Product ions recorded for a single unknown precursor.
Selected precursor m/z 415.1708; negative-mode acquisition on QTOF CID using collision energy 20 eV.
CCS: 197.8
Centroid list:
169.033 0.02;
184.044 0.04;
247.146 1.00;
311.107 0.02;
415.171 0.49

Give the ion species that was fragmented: [M-H]-
Ion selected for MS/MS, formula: C22H27N2O4S-
Major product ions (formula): 247.146 C14H19N2O2-, 184.044 C8H10NO2S-
What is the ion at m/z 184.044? C8H10NO2S-
Which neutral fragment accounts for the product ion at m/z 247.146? C8H8O2S
Give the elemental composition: C22H28N2O4S
Detected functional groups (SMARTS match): amide; methoxy; sulfonamide; benzene ring; piperidine
Structure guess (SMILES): COc1ccc(CNC(=O)C2CCN(S(=O)(=O)Cc3ccccc3C)CC2)cc1
Name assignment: N-(4-methoxybenzyl)-1-[(2-methylbenzyl)sulfonyl]piperidine-4-carboxamide
